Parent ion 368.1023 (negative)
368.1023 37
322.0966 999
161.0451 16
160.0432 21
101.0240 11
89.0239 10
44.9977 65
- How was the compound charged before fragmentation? [M+HCOO]-
- Possible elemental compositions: C12H21NO7S (+0.7 ppm), C8H18ClN9OS (-0.8 ppm), C11H19F2N5S2 (-2.8 ppm); 28 CHNOPSFCl formulas within 5 ppm
- Which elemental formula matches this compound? C12H21NO7S
- Molecular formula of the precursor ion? C13H22NO9S-
- Main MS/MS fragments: 322.0966 C12H20NO7S-, 44.9977 CHO2-
- Identify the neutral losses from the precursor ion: CH2O2 (formic acid from the adduct) to 322.0966
- To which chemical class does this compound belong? Fatty Acyls
- Which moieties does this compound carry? amide, alcohol, thioether, glycoside
- Proposed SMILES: CSC=CC(=O)NCCOC1OC(CO)C(O)C(O)C1O
- Putative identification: Entadamide-a-beta-d-glucopyranoside
- Which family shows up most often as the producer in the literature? Fabaceae
- MS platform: Orbitrap ID-X
- Energy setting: NCE 15
